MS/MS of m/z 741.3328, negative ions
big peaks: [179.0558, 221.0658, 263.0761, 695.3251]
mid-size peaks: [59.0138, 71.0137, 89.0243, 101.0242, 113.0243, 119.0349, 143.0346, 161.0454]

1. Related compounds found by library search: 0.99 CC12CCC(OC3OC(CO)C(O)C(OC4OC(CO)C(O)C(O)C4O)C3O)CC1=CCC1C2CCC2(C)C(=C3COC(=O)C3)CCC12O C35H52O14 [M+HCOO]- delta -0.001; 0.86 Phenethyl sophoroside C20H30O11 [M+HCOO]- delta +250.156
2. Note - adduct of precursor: [M+HCOO]-
3. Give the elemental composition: C35H52O14
4. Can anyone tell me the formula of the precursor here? C36H53O16-
5. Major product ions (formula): 695.3251 C35H51O14-, 263.0761 C10H15O8-, 221.0658 C8H13O7-, 179.0558 C6H11O6-, 161.0454 C6H9O5-
6. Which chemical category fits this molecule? Steroidal glycosides
7. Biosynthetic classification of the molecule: Terpenoids; Steroids; Cardenolides
8. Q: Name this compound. Xysmalorin
9. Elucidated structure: CC12CCC(OC3OC(CO)C(O)C(O)C3OC3OC(CO)C(O)C(O)C3O)CC1=CCC1C2CCC2(C)C(C3=CC(=O)OC3)CCC12O
10. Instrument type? Orbitrap ID-X
11. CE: 20% (normalized)
